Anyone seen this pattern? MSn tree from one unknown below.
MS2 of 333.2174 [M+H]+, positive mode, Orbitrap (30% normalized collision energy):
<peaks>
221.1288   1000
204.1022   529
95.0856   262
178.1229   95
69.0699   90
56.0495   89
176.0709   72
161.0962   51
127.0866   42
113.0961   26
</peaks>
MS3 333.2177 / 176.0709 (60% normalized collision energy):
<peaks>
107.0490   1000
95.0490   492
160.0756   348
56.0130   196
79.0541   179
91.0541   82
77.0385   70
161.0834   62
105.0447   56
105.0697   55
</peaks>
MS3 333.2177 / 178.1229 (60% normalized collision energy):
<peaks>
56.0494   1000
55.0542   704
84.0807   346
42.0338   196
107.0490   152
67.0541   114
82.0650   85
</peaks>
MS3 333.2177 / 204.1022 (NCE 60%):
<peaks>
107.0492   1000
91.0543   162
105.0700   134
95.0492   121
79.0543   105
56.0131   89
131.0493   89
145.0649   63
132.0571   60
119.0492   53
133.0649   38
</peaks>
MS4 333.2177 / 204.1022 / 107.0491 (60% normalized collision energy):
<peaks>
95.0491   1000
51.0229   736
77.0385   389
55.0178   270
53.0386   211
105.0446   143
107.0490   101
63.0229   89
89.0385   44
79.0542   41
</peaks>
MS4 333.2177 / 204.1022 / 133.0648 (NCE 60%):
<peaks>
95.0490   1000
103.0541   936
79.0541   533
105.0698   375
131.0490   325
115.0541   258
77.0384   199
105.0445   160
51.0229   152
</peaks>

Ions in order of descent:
C19H29N2O3+, minus C9H19NO gives C10H10NO2+
C19H29N2O3+, minus C8H13NO2 gives C11H16NO+
C19H29N2O3+, minus C7H15NO gives C12H14NO2+, minus C5H7NO gives C7H7O+
C19H29N2O3+, minus C7H15NO gives C12H14NO2+, minus C3H5NO gives C9H9O+
Question: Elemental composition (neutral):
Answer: C19H28N2O3
Question: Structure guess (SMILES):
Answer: CC1(C)CC(NC(=O)N2CCC(c3ccc(O)cc3)CC2)CCO1
